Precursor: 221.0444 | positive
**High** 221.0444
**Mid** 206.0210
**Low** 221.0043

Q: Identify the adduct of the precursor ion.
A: [M+H]+
Q: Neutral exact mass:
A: 220.0372
Q: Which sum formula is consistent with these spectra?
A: C11H8O5
Q: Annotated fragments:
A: 206.0210 C10H6O5+
Q: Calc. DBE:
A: 8
Q: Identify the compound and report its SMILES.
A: O=C(O)c1cc(=O)c2c(OC)cccc2o1
Q: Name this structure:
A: 5-METHOXY-4-OXO-4H-CHROMENE-2-CARBOXYLIC ACID
Q: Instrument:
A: Orbitrap ID-X
Q: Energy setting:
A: NCE 20%
